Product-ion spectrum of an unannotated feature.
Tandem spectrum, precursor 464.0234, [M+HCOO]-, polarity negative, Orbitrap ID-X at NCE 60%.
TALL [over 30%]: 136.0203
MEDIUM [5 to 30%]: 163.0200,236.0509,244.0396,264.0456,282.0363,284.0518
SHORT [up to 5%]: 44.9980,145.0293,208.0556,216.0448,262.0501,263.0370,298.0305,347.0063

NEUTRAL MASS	419.0251
FORMULA	C17H10F5NO4S
RDBE	11
SMILES	N#Cc1cc(F)cc(Oc2ccc(S(=O)(=O)C(F)F)c3c2CC(F)(F)C3O)c1
NAME	(Rac)-PT2399
